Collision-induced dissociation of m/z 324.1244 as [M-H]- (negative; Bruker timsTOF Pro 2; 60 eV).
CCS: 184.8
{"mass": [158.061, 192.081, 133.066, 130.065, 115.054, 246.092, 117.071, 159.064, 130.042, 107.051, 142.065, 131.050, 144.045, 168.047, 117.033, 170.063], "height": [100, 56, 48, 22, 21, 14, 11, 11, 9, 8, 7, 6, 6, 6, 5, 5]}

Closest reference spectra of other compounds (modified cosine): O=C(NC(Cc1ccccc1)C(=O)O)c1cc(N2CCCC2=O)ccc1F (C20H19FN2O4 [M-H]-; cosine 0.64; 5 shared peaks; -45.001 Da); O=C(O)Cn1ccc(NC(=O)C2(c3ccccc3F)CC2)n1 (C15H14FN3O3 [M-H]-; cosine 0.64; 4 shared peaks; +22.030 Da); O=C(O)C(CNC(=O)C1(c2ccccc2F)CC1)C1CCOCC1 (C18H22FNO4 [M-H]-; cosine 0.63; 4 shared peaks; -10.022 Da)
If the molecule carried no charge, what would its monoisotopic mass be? 325.1314
Formula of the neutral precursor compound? C19H19NO4
Q: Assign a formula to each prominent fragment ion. 246.092 C17H12NO-; 158.061 C10H8NO-; 133.066 C9H9O-; 130.065 C9H8N-; 115.054 C9H7-
Double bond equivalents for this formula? 11
Can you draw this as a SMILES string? COc1ccccc1C1(C(=O)NCc2ccc(C(=O)O)cc2)CC1
